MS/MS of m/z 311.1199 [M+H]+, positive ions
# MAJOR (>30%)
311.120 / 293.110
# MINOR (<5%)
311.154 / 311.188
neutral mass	310.1129
candidate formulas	C20H19ClO (+0.6 ppm), C15H16F2N2O3 (-0.9 ppm), C12H23ClN2O3S (+2.7 ppm), C11H23N2O4PS (+3.3 ppm); 27 CHNOPSFCl formulas within 5 ppm
formula	C15H16F2N2O3
rdbe	8
smiles	c1c(C(=O)O)c(=O)c2cc(F)c(NCCC)c(F)c2n1CC
instrument	Orbitrap ID-X
collision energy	NCE 20%
